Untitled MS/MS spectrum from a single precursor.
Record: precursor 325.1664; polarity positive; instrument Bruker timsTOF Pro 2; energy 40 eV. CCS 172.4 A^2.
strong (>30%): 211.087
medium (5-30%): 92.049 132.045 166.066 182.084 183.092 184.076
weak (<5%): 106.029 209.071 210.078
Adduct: [M+H]+
Neutral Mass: 324.1586
Precursor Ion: C18H21N4O2+
Fragments: 211.087 C13H11N2O+; 183.092 C12H11N2+; 182.084 C12H10N2+; 166.066 C12H8N+; 132.045 C8H6NO+; 92.049 C6H6N+
Formula: C18H20N4O2
Rdbe: 11
Groups: amide, lactam, aniline nitrogen, benzene ring, pyridine
Smiles: CN1CCC(NC(=O)c2ccccc2NCc2cccnc2)C1=O
